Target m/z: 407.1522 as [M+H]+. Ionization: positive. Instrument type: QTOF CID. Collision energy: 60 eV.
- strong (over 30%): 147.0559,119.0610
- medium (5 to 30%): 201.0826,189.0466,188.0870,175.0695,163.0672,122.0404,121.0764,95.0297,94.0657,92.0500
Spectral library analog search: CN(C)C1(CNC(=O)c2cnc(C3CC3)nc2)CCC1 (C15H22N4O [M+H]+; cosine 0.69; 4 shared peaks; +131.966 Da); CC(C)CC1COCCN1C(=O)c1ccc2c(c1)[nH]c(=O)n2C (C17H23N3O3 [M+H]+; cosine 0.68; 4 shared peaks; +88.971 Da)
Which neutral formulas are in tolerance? C22H19FN4O3 (+2.0 ppm), C19H23ClF4N2O (+3.5 ppm), C25H18N4O2 (+4.8 ppm), C11H25ClF2N8O2S (-7.0 ppm), C21H24ClF5 (-9.2 ppm); 166 CHNOPSFCl formulas within 10 ppm
State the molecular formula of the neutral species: C22H19FN4O3
In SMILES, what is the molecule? O=C1Cc2cc(NC(=O)C3CCOC3c3cnn(-c4ccccc4F)c3)ccc2N1
Best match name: (2S,3S)-2-[1-(2-fluorophenyl)-1H-pyrazol-4-yl]-N-(2-oxo-2,3-dihydro-1H-indol-5-yl)oxolane-3-carboxamide
